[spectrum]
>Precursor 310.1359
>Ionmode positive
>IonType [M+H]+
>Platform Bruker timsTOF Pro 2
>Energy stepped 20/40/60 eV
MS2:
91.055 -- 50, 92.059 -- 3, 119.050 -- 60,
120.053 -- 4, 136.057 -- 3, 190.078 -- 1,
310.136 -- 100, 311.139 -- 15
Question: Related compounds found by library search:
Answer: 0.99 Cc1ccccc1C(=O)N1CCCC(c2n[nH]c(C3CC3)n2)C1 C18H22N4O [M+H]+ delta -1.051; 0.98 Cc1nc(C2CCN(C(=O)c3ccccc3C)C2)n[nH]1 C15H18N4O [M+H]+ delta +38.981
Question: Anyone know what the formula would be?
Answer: C18H16FN3O
Question: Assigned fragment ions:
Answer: 119.050 C8H7O+
Question: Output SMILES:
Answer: Cc1ccccc1C(=O)Nc1cnn(-c2ccccc2F)c1C
